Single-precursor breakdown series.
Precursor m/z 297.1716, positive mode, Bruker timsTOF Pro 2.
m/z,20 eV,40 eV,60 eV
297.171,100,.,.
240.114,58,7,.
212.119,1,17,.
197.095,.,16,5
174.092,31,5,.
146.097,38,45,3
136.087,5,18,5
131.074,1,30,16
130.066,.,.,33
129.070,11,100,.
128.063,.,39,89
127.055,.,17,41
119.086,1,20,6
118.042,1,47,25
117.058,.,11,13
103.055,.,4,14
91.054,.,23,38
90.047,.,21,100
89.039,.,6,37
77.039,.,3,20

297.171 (C17H21N4O+) rules the low-energy spectrum, and 90.047 (C7H6+) rules the high-energy one.
ADDUCT: [M+H]+
FRAGMENTS: 240.114 C14H14N3O+; 212.119 C13H14N3+; 174.092 C11H12NO+; 146.097 C10H12N+; 136.087 C7H10N3+; 131.074 C9H9N+; 130.066 C9H8N+; 118.042 C6H4N3+
FORMULA: C17H20N4O
SMILES: Cc1ccnc(N(C)Cc2ccc(C(=O)NC3CC3)cc2)n1
NAME: N-cyclopropyl-4-{[methyl(4-methylpyrimidin-2-yl)amino]methyl}benzamide
